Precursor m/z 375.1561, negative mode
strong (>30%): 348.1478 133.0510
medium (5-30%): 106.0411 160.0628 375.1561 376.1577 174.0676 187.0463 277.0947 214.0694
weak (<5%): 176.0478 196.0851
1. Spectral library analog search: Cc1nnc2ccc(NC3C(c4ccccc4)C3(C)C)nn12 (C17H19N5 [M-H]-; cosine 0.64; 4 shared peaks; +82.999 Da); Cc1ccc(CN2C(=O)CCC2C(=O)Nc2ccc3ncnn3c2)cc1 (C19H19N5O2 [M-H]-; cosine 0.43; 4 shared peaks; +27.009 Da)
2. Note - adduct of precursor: [M-H]-
3. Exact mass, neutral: 376.1648
4. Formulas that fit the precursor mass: C14H31Cl2FN4S (+0.9 ppm), C21H29O2PS (+2.1 ppm), C20H20N6O2 (-3.7 ppm), C17H29FN2O2S2 (-5.5 ppm), C13H28ClF2N4O2P (+7.3 ppm); 98 CHNOPSFCl formulas within 10 ppm
5. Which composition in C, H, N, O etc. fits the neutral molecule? C20H20N6O2
6. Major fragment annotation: 348.1478 C19H18N5O2-, 176.0478 C8H6N3O2-, 160.0628 C7H6N5-, 106.0411 C5H4N3-
7. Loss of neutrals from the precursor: CHN (hydrogen cyanide) to 348.1478
8. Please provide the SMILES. Cc1ccc(CN2C(=O)CCC2C(=O)Nc2cnn(-c3ncccn3)c2)cc1
9. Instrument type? Bruker timsTOF Pro 2
10. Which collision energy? 40 eV
11. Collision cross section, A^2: 214.5
